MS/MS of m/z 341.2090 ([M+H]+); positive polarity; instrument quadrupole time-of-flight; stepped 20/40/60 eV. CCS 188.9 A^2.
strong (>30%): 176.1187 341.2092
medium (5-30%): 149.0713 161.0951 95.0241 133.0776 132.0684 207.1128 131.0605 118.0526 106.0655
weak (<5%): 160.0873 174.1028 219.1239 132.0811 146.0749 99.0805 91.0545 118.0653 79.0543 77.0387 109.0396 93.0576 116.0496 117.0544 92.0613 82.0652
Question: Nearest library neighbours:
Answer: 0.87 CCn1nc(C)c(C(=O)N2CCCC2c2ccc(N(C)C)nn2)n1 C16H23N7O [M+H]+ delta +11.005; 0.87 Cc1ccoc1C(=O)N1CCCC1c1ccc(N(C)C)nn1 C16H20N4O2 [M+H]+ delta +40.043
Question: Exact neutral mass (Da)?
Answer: 340.2012
Question: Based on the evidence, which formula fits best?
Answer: C18H24N6O
Question: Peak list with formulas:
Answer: 176.1187 C10H14N3+; 149.0713 C8H9N2O+; 133.0776 C8H9N2+; 132.0684 C8H8N2+; 131.0605 C8H7N2+; 118.0526 C7H6N2+; 106.0655 C7H8N+; 95.0241 C4H3N2O+
Question: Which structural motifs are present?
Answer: amide; pyrrolidine; pyrazole
Question: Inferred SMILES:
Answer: CN(C)c1ccc(C2CCCN2C(=O)c2cnn(C3CCC3)c2)nn1
